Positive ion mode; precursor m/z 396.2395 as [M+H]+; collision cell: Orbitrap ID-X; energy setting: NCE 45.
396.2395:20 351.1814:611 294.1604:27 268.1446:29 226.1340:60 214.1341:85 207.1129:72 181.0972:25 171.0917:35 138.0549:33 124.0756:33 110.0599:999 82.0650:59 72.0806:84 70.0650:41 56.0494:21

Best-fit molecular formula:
C22H29N5O2
List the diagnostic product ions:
70.0650 = pyrrolinium (proline/pyrrolidine immonium)
Moieties:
amide, lactam, tertiary amine, benzene ring, pyridine, piperazine
Structure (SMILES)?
CN(C)CCN1CC(C(=O)N2CCN(c3ccnc4ccccc34)CC2)CC1=O
